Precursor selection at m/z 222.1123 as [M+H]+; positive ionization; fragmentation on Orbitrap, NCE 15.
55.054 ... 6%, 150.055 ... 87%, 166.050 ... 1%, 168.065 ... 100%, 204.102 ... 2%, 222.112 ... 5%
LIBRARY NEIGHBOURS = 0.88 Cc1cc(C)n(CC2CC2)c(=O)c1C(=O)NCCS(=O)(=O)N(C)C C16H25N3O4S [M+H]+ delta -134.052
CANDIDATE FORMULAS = C10H17F2NS (+0.2 ppm), C12H15NO3 (-0.8 ppm), C7H16ClN5O (+3.1 ppm), C6H16N5O2P (+3.9 ppm)
FORMULA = C12H15NO3
FRAGMENTS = 168.065 C8H10NO3+, 150.055 C8H8NO2+, 55.054 C4H7+
SMILES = Cc1cc(C)c(C(=O)O)c(OC2CCC2)n1
